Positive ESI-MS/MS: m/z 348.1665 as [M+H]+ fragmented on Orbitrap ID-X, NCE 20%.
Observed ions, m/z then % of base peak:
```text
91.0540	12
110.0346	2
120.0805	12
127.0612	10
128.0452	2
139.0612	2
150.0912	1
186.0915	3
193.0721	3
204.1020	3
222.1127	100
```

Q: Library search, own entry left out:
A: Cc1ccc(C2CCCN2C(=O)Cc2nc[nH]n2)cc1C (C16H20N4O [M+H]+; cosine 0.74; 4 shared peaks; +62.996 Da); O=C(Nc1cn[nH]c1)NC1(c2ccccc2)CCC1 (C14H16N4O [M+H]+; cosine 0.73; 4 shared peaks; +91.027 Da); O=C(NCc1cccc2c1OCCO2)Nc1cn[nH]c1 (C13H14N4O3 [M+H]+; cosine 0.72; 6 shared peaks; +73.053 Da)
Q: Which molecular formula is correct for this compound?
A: C16H21N5O4
Q: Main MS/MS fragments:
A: 222.1127 C12H16NO3+, 127.0612 C4H7N4O+, 120.0805 C8H10N+, 91.0540 C7H7+
Q: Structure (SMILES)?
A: NC(=O)c1ncn(C2OC(CNCc3ccccc3)C(O)C2O)c1N
